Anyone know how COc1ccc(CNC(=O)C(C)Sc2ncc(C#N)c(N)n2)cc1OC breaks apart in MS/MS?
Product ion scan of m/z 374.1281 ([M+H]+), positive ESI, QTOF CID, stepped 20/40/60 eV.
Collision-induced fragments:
strong (>30%): 151.0758 207.0342
medium (5-30%): 107.0495 179.0389
weak (<5%): 79.0540 90.0467 91.0546 106.0413 120.0563 135.0445 136.0523
CCS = 182.9
